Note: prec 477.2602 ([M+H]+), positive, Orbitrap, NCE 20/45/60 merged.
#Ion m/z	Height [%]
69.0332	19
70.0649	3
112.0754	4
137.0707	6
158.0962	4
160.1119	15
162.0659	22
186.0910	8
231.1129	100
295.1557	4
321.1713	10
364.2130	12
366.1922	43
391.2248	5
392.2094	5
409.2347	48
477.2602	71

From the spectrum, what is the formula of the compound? C26H32N6O3
Inferred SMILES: NC(=O)C1CCCN(c2ccc(C(=O)Nc3ccc(N4CCN(C(=O)C5CC5)CC4)nc3)cc2)C1
